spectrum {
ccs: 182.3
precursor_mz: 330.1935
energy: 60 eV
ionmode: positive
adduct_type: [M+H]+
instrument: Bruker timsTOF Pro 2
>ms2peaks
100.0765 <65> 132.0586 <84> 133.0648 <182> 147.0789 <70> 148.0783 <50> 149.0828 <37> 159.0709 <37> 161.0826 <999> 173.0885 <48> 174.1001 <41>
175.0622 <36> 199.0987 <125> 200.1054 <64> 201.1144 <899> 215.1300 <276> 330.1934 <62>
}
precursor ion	C17H24N5O2+
diagnostic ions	100.0765 = methylene-morpholinium
formula	C17H23N5O2
groups	amide, aniline nitrogen, pyridine, morpholine, pyrrolidine, pyrazole
smiles	CC1CN(c2ccnc3c2cnn3C)CC1C(=O)N1CCOCC1
name	4-[(3S,4S)-4-methyl-1-{1-methyl-1H-pyrazolo[3,4-b]pyridin-4-yl}pyrrolidine-3-carbonyl]morpholine
